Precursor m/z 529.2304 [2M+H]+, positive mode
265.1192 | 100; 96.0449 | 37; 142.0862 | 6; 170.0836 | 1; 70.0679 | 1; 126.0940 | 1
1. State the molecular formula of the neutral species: C13H16N2O4
2. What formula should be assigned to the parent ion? C26H33N4O8+
3. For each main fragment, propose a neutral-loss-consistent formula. 265.1192 C13H17N2O4+, 142.0862 C7H12NO2+, 96.0449 C5H6NO+
4. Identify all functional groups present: carboxylic acid, amide, pyridine, pyrrolidine
5. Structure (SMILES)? c1ncccc1OC(C)C(=O)N1CCCC1C(=O)O
6. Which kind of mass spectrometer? Bruker timsTOF Pro 2
7. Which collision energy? stepped 20/40/60 eV
8. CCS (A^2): 212.7
